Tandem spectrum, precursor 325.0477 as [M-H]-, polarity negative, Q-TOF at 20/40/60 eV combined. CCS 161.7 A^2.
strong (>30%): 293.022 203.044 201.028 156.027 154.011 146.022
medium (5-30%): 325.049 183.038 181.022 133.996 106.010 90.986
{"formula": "C11H13F3N2O4S", "smiles": "COCCS(=O)(=O)NCC(=O)Nc1ccc(F)c(F)c1F", "name": "2-(2-methoxyethanesulfonamido)-N-(2,3,4-trifluorophenyl)acetamide"}
